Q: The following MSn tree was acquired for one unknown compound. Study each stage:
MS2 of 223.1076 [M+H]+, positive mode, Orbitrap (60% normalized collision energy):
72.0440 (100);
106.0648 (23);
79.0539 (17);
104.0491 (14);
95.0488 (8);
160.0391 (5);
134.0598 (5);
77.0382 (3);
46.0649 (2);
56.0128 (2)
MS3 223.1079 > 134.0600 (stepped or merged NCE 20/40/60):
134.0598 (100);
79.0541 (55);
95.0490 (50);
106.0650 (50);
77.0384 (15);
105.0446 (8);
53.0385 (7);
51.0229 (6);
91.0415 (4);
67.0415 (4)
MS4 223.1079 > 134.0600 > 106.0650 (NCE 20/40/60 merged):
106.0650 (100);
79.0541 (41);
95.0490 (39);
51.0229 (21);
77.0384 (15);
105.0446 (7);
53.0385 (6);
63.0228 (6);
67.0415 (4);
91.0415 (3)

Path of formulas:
C11H15N2O3+ -(C3H7NO2)-> C8H8NO+ -(CO)-> C7H8N+
- What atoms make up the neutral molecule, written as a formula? C11H14N2O3
- Output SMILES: Cc1ccc(NC(=O)N(C)C)c(C(=O)O)c1
